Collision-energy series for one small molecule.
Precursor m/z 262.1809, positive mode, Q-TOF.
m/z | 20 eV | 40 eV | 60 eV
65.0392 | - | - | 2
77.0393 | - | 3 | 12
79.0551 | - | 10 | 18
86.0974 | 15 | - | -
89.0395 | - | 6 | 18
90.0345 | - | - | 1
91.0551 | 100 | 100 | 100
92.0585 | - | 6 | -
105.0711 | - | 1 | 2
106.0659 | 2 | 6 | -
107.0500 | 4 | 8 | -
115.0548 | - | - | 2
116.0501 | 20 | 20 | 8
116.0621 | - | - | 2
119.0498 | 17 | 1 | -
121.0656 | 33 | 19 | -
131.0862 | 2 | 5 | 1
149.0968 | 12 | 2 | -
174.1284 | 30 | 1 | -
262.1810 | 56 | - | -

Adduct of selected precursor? [M+H]+. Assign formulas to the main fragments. 174.1284 C12H16N+; 149.0968 C10H13O+; 116.0501 C8H6N+; 91.0551 C7H7+; 89.0395 C7H5+; 86.0974 C5H12N+; 79.0551 C6H7+; 77.0393 C6H5+. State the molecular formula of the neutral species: C16H23NO2. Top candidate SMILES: CC(C)(C(=O)O)C(NCC1CCC1)c1ccccc1.
